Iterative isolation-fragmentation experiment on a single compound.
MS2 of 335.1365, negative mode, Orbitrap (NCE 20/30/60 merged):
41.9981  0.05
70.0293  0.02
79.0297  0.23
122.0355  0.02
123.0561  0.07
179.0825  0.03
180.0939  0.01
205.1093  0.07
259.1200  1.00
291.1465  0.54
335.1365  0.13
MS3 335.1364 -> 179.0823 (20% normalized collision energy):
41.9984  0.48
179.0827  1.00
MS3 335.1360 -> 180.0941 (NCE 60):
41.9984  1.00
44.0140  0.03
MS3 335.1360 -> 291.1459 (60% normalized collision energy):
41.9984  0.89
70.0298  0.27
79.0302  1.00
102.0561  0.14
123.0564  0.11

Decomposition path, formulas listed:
C15H19N4O5- -(C6H8N2O3)-> C9H11N2O2-
C15H19N4O5- -(CO2)-> C14H19N4O3-
Question: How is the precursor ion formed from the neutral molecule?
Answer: [M-H]-
Question: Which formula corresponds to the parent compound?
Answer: C15H20N4O5
Question: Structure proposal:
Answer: COCCC(=O)N1CCC(NC(=O)c2cnc(C(=O)O)cn2)CC1
